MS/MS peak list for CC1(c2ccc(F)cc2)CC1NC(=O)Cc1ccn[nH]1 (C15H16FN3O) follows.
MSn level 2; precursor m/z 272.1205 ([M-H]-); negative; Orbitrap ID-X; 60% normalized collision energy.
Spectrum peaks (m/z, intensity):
40.0188 0.06 [C2H2N-]
41.9981 0.41 [CNO-]
65.0140 0.04 [C3HN2-]
67.0296 0.10 [C3H3N2-]
81.0452 1.00 [C4H5N2-]
107.0245 0.07 [C5H3N2O-]
